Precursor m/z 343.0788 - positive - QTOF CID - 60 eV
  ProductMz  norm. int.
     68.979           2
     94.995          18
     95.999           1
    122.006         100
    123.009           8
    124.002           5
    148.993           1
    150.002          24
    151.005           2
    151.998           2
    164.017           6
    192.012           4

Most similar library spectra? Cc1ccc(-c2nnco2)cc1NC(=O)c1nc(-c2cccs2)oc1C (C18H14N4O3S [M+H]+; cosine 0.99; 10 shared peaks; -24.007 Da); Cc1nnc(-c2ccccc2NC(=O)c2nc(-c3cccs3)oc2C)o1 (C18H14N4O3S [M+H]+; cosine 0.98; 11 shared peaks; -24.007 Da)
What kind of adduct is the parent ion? [M+H]+
What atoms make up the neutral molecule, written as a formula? C14H18N2O4S2
Main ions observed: 164.017 C8H6NOS+; 150.002 C7H4NOS+; 122.006 C6H4NS+
Proposed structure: Cc1oc(-c2cccs2)nc1C(=O)N(C)C(C)CS(C)(=O)=O
